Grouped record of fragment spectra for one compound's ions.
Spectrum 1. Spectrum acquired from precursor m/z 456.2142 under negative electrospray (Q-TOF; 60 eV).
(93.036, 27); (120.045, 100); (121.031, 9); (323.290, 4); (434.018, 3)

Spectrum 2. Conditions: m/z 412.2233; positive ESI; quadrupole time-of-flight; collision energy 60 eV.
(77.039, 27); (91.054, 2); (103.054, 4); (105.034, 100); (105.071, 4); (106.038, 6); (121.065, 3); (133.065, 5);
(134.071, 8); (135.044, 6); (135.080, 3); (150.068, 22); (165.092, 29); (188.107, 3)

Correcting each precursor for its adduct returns 411.2160 from 456.2142 as [M+HCOO]-; 411.2160 from 412.2233 as [M+H]+.
{"formula": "C23H29N3O4", "fragments": "from the [M+HCOO]- precursor, 121.031 C7H5O2-, 120.045 C7H6NO-, 93.036 C6H5O-", "smiles": "COc1ccc(CCNC(=O)NC2CCN(C(=O)c3ccccc3)CC2)cc1OC"}
